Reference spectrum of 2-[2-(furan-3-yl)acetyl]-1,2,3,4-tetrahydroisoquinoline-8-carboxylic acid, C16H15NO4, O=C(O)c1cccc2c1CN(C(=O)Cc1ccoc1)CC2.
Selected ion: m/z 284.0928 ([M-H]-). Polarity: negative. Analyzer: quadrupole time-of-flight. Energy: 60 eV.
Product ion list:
Large (above 30% of base peak) at m/z 79.018 [C5H3O-]; 103.055 [C8H7-]; 107.014 [C6H3O2-].
Medium (5-30%) at m/z 102.048 [C8H6-]; 116.050 [C8H6N-]; 128.051 [C9H6N-]; 130.068 [C9H8N-]; 165.058 [C12H7N-]; 166.067 [C12H8N-].
Small (below 5%) at m/z 83.050 [C5H7O-]; 95.032; 115.056 [C9H7-]; 124.039 [C6H6NO2-]; 143.048; 144.044 [C9H6NO-]; 165.070; 170.061 [C11H8NO-]; 184.077 [C12H10NO-]; 210.094 [C14H12NO-].
CCS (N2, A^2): 166.0
